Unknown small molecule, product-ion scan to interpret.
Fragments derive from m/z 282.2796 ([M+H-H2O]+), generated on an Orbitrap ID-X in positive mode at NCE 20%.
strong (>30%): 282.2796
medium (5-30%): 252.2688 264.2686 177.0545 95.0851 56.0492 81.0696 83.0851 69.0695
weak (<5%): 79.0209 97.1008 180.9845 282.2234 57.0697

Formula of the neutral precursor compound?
C18H37NO2
What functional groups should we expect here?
alcohol; primary amine; long alkyl chain
Translate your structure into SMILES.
C(CCCCC=CC(O)C(N)CO)CCCCCCCC
Q: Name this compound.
sphingosine
Reported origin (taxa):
Homo sapiens
